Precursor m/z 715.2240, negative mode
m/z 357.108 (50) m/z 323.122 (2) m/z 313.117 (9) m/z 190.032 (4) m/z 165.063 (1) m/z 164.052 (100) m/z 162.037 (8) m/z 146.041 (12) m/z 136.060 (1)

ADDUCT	[2M-H]-
NEUTRAL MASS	358.1151
FORMULA	C19H19FN2O2S
SMILES	Cc1c(NC(=O)C2CC(=O)Nc3cc(F)ccc32)sc2c1CCCC2
INSTRUMENT	Bruker timsTOF Pro 2
COLLISION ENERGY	60 eV
CCS	254.3
